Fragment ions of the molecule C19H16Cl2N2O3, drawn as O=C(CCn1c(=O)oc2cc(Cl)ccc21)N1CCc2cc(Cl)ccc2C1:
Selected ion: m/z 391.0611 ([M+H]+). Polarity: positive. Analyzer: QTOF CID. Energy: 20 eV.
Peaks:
Product m/z = 168.0587 182.0011 222.0688 224.0114 391.0610
height = 6.9 25.1 7.6 100.0 52.9
CCS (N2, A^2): 194.5
